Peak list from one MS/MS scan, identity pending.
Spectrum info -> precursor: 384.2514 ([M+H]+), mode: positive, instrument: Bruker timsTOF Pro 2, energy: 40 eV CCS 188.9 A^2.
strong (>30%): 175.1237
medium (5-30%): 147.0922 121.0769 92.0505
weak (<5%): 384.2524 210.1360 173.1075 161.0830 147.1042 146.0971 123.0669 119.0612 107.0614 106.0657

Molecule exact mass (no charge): 383.2434
Which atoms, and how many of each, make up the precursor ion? C20H30N7O+
Fragment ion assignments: 175.1237 C11H15N2+; 147.0922 C9H11N2+; 121.0769 C7H9N2+; 92.0505 C6H6N+
How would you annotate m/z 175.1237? C11H15N2+
Loss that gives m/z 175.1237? C9H15N5O
Provide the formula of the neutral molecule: C20H29N7O
What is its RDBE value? 10
Anyone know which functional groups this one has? methoxy; secondary amine; tertiary amine; pyridine; piperidine; pyrrolidine; pyrimidine
Structure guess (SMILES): COC1CN(c2ccnc(N)n2)CC1NC1CCN(Cc2ccncc2)CC1
